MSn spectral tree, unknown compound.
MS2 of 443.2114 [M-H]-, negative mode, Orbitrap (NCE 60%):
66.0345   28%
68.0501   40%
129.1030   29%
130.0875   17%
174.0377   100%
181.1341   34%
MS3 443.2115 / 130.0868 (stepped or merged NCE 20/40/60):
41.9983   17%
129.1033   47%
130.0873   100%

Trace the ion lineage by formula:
C23H31N4O3S-, minus C17H19N3OS gives C6H12NO2-
{"formula": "C23H32N4O3S", "smiles": "Cc1ncsc1-c1ccc(C(C)NC(=O)C2CC(O)CN2C(=O)C(N)C(C)(C)C)cc1", "name": "E3 ligase Ligand 1A"}
